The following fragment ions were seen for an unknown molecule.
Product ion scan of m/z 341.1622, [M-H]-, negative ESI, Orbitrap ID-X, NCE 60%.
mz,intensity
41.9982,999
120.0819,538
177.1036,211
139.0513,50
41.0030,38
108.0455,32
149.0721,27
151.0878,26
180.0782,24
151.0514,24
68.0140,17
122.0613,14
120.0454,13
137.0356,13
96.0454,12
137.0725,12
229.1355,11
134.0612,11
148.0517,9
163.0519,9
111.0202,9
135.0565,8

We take [M-H]-, so the intact neutral weighs 341.1622 + 1.0073 = 342.1695 Da.
Considering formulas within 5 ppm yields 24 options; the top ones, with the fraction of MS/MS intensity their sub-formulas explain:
C18H22N4O3 +0.8 ppm, 99%
C15H23FN4O4 -2.5 ppm, 100%
C12H23N8O2P +3.9 ppm, 100%
C16H27N2O4P -4.0 ppm, 97%
Rather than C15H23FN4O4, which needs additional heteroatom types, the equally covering C18H22N4O3 is selected (+0.8 ppm, RDBE 10).
How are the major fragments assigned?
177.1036 C10H13N2O-, loss of C8H8N2O2
139.0513 C6H7N2O2-, loss of C12H14N2O
120.0819 C8H10N-, loss of C10H11N3O3
108.0455 C6H6NO-, loss of C12H15N3O2
41.9982 CNO-, loss of C17H21N3O2; cyanate
41.0030 C2HO-, loss of C16H20N4O2
Fragments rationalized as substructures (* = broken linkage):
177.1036 *N(*)CC(=O)Nc1cc(C)cc(C)c1
120.0819 *Nc1cc(C)cc(C)c1
108.0455 *C(=O)CN1CCC(*)C1
All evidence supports C18H22N4O3 with the connectivity Cc1cc(C)cc(NC(=O)CN2CCC(c3cc(=O)[nH]c(=O)[nH]3)C2)c1.
